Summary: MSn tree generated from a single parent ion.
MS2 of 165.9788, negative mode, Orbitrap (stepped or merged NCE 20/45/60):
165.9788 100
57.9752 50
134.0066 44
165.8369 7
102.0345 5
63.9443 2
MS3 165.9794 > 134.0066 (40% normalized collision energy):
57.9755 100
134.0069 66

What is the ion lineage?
C7H4NS2- -(S)-> C7H4NS-
1. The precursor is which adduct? [M-H]-
2. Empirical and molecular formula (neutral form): C7H5NS2
3. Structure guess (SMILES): Sc1nc2ccccc2s1
4. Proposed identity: 2-mercaptobenzothiazole
